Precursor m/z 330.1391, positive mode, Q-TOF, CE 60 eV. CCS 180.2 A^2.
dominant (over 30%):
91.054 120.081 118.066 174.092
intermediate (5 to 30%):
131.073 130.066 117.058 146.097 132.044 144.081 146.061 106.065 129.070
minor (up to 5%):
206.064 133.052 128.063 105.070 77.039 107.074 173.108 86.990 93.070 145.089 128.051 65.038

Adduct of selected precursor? [M+H]+
Predicted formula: C16H19N5OS
Tentative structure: Cc1ccc(N2CCC(SCc3nnnn3C3CC3)C2=O)cc1
